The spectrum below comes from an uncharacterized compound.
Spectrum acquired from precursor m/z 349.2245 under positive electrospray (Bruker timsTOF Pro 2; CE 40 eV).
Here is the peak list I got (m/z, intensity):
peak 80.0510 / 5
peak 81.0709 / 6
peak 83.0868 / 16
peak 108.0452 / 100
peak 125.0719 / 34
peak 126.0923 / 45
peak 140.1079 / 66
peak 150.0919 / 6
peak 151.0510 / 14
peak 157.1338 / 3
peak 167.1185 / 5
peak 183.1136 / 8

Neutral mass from [M+H]+: 349.2245 - 1.0073 = 348.2172 Da.
Formula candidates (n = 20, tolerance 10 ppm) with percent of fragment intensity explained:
C11H28N10OS +1.1 ppm, 100%
C18H28N4O3 +3.1 ppm, 100%
C12H29N8O2P +6.1 ppm, 95%
C13H26F2N8O -7.3 ppm, 100%
C11H25FN10O2 +7.5 ppm, 95%
Coverage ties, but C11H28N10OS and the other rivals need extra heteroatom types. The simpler C18H28N4O3 is right (+3.1 ppm; RDBE 7).
Explaining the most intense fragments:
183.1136 C9H15N2O2+, loss of C9H14N2O
151.0510 C7H7N2O2+, loss of C11H22N2O
140.1079 C8H14NO+, loss of C10H15N3O2
126.0923 C7H12NO+, loss of C11H17N3O2
125.0719 C6H9N2O+, loss of C12H20N2O2
108.0452 C6H6NO+, loss of C12H23N3O2
83.0868 C6H11+, loss of C12H18N4O3
Fragment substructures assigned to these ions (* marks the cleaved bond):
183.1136 *C(=O)NC1CCC(C(=O)NC)CC1
151.0510 *Oc1ccc(CNC(*)=O)cn1
140.1079 *C1CCC(C(=O)NC)CC1
125.0719 *NCc1ccc(O*)nc1
Answer: C18H28N4O3, CCCOc1ccc(CNC(=O)NC2CCC(C(=O)NC)CC2)cn1
